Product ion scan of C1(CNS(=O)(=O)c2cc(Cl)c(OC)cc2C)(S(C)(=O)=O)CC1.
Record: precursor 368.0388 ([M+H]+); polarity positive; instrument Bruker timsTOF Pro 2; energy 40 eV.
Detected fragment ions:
# dominant [30-100%]
155.026 [C8H8ClO+]
# intermediate [5-30%]
105.034 [C7H5O+] 125.015 [C7H6Cl+] 171.021
# minor [0-5%]
77.039 [C6H5+] 91.055 [C7H7+] 133.032 [C5H9O2S+] 218.989 [C8H8ClO3S+]
